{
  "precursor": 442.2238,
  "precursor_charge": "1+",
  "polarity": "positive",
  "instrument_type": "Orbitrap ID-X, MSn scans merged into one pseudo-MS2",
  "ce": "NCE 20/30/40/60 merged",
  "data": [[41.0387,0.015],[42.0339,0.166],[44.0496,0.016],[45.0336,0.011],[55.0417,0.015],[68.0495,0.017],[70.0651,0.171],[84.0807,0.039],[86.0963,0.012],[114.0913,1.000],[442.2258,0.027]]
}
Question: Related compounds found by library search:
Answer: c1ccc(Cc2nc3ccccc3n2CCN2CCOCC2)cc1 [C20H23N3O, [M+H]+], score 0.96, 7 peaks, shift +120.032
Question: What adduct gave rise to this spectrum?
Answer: [M+H]+
Question: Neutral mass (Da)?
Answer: 441.2165
Question: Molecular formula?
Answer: C26H27N5O2
Question: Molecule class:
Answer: Quinolines and derivatives
Question: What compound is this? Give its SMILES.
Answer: c1ccc(-c2nn3c(c2-c2ccnc4cc(OCCN5CCOCC5)ccc24)CCC3)nc1
